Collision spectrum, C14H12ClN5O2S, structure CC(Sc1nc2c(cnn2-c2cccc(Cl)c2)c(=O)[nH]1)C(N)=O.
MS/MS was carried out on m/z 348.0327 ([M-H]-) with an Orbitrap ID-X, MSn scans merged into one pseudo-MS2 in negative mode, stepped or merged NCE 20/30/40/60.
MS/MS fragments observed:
+++ (30-100%): m/z 260.0332
++ (5-30%): m/z 41.0143, 57.9753 [CNS-], 65.0143, 65.9983, 175.0065, 217.0280 [C10H6ClN4-], 276.9944 [C11H6ClN4OS-], 348.0312 [C14H11ClN5O2S-]
+ (0-5%): m/z 64.0065, 151.0066, 305.0256 [C13H10ClN4OS-]
